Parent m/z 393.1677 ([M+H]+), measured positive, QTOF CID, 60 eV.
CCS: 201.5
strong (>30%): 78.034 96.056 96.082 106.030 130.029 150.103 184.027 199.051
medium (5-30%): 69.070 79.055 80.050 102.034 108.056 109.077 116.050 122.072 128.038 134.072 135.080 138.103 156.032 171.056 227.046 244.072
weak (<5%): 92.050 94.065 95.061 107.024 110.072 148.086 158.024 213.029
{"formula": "C20H20N6O3", "smiles": "Cc1noc2nc(-c3ccco3)cc(C(=O)NCc3nnc4n3CCCCC4)c12"}
